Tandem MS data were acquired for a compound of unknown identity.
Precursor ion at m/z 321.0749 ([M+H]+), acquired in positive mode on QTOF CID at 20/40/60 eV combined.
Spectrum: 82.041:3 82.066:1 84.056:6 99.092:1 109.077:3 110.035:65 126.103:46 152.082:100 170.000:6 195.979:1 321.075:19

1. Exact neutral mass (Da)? 320.0667
2. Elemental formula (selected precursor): C10H12F3N6OS+
3. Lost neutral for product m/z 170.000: C7H9N3O
4. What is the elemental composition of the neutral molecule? C10H11F3N6OS
5. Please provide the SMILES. CCCn1cc(NC(=O)Nc2nnc(C(F)(F)F)s2)cn1
